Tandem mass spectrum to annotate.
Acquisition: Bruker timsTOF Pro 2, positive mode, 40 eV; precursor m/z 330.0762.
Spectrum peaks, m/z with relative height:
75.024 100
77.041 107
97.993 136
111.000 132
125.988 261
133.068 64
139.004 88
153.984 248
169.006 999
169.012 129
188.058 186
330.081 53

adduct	[M+H]+
precursor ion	C15H13ClN5O2+
formula	C15H12ClN5O2
rdbe	12
groups	amide; methoxy; benzene ring; aryl chloride
smiles	COc1ccc(Cl)cc1C(=O)Nc1ccc(-n2cnnn2)cc1
